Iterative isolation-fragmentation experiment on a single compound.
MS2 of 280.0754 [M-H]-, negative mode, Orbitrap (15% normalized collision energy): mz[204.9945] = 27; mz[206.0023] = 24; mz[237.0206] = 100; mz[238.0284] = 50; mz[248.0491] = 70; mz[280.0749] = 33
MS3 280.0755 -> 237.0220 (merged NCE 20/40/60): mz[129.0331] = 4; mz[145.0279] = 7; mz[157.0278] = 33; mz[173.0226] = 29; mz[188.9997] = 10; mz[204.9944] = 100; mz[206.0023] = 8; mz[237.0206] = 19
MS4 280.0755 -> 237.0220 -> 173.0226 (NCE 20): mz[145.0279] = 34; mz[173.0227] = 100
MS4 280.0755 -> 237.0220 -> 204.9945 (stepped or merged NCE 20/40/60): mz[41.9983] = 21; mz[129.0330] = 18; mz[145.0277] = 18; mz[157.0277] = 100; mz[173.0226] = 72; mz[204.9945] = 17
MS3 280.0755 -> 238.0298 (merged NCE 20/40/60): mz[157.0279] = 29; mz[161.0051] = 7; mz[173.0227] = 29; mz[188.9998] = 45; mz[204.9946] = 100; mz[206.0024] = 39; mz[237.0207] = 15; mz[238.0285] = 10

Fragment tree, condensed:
C12H14N3O3S- -(C3H7)-> C9H7N3O3S- -(CH4OS)-> C8H3N3O2-
C12H14N3O3S- -(C3H7)-> C9H7N3O3S- -(CH4O)-> C8H3N3O2S-
C12H14N3O3S- -(C3H6)-> C9H8N3O3S-
Determine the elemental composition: C12H15N3O3S. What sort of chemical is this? Benzimidazoles. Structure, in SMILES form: CCC[S+]([O-])c1ccc2nc(NC(=O)OC)[nH]c2c1. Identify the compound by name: Ricobendazole. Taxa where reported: Penicillium solitum.
